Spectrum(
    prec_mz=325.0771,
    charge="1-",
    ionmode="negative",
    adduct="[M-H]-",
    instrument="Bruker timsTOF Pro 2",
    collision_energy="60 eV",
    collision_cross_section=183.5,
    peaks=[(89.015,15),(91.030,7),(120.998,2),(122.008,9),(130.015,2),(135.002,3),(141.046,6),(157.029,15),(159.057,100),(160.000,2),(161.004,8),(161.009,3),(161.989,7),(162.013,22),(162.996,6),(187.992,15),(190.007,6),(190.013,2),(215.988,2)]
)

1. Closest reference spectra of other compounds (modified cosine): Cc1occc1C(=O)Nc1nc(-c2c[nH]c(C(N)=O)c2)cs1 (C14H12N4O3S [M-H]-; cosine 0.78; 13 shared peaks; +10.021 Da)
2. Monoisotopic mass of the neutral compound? 326.0837
3. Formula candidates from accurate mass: C16H14N4O2S (+1.9 ppm), C9H18ClF3N2O5 (-3.9 ppm), C15H18O6S (+6.0 ppm), C13H20F2O3S2 (+6.7 ppm), C13H15F5N2S (-9.9 ppm); 82 CHNOPSFCl formulas within 10 ppm
4. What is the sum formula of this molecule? C16H14N4O2S
5. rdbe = 12
6. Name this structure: 4-[2-(2-methylbenzamido)-1,3-thiazol-4-yl]-1H-pyrrole-2-carboxamide
7. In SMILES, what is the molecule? Cc1ccccc1C(=O)Nc1nc(-c2c[nH]c(C(N)=O)c2)cs1
